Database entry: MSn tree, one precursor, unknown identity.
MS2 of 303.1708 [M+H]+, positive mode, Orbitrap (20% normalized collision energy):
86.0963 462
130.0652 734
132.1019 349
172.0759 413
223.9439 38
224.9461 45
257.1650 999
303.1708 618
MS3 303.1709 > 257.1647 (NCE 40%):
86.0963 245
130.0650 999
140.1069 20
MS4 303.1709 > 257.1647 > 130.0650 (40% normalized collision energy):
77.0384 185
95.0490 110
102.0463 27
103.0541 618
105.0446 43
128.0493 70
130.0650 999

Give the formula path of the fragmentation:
C17H23N2O3+ -(CH2O2)-> C16H21N2O+ -(C7H13NO)-> C9H8N+
What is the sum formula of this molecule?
C17H22N2O3
What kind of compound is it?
Amino acids, peptides, and analogues
Structure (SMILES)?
CC(C)CC(NC(=O)CCn1ccc2ccccc21)C(=O)O
